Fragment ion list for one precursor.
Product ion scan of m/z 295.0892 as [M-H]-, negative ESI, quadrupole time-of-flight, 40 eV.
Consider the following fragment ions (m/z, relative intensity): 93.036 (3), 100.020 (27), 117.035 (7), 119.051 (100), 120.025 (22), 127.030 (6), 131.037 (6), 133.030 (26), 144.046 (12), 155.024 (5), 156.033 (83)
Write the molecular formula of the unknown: C17H13FN2O2
Can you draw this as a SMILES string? N#Cc1ccc(CNC(=O)C2COc3ccccc32)c(F)c1
What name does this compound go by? N-[(4-cyano-2-fluorophenyl)methyl]-2,3-dihydro-1-benzofuran-3-carboxamide
